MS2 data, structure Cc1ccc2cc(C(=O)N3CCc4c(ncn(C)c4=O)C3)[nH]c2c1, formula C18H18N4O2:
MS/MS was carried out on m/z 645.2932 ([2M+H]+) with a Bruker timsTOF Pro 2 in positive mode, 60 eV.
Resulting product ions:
strong (>30%): 192.0769 [C9H10N3O2+]
medium (5-30%): 92.0483 149.0725 [C8H9N2O+] 150.0671 [C7H8N3O+] 158.0614 [C10H8NO+]
weak (<5%): 107.0616 [C6H7N2+]
